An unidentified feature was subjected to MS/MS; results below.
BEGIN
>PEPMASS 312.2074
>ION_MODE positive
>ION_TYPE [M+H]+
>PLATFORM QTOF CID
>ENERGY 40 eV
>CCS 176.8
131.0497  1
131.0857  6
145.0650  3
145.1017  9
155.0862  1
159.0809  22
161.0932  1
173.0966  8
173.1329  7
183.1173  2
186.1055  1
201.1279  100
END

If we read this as [M+H]+, the neutral should be 312.2074 - 1.0073 = 311.2001 Da.
16 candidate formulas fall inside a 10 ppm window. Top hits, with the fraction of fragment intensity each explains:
C11H27ClFN7 +0.2 ppm, 87%
C19H25N3O +1.2 ppm, 98%
C9H23F2N9O +2.4 ppm, 98%
Parsimony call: C19H25N3O (+1.2 ppm, RDBE 9) beats C9H23F2N9O, which covers the fragments equally but needs more heteroatom kinds.
Annotated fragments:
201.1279 C14H17O+, loss of C5H9N3
173.1329 C13H17+, loss of C6H9N3O
173.0966 C12H13O+, loss of C7H13N3
159.0809 C11H11O+, loss of C8H15N3
145.1017 C11H13+, loss of C8H13N3O
131.0857 C10H11+, loss of C9H15N3O
Likely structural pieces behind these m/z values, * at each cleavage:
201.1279 *C1CCCOc2cc3c(cc21)CCCC3
173.0966 *CCOc1cc2c(cc1*)CCCC2
159.0809 *COc1cc2c(cc1*)CCCC2
131.0857 *c1cc2c(cc1*)CCCC2
The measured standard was N-[2-(1H-imidazol-1-yl)ethyl]-2H,3H,4H,5H,7H,8H,9H,10H-naphtho[2,3-b]oxepin-5-amine (C19H25N3O), SMILES c12cc3c(cc1CCCC2)C(NCCn1ccnc1)CCCO3.
